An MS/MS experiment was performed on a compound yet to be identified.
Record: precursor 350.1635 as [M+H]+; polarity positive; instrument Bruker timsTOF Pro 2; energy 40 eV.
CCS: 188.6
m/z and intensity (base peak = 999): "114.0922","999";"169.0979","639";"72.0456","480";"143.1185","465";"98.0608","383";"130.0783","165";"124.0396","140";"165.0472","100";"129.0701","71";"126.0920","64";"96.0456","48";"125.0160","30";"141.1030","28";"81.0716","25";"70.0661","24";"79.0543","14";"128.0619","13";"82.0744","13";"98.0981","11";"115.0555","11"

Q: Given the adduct [M+H]+, what is the neutral mass? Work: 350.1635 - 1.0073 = 349.1562 Da.
Within 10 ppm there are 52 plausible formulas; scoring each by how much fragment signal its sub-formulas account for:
C18H24ClN3O2 +1.5 ppm, 83%
C17H24N3O3P +2.0 ppm, 85%
C16H20FN5O3 +3.5 ppm, 84%
C10H21FN9O2P +6.4 ppm, 85%
Equally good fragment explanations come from C18H24ClN3O2 and C17H24N3O3P. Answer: C18H24ClN3O2, with +1.5 ppm error and RDBE 8.
Subformula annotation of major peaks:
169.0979 C8H13N2O2+, loss of C10H12ClN
143.1185 C7H15N2O+, loss of C11H10ClNO
130.0783 C10H10+, loss of C8H15ClN3O2
124.0396 C6H6NO2+, loss of C12H19ClN2
114.0922 C6H12NO+, loss of C12H13ClN2O
98.0608 C5H8NO+, loss of C13H17ClN2O
72.0456 C3H6NO+, loss of C15H19ClN2O
Pieces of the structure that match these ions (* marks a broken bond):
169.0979 *C(=O)N1CCC(C(=O)N(C)C)C1
143.1185 *N1CCC(C(=O)N(C)C)C1
130.0783 *c1ccccc1C1CC(*)C1
124.0396 *C(=O)C1CCN(C(*)=O)C1
On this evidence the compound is N3,N3-dimethyl-N1-[(1r,3r)-3-(2-chlorophenyl)cyclobutyl]pyrrolidine-1,3-dicarboxamide (C18H24ClN3O2), SMILES CN(C)C(=O)C1CCN(C(=O)NC2CC(c3ccccc3Cl)C2)C1.
A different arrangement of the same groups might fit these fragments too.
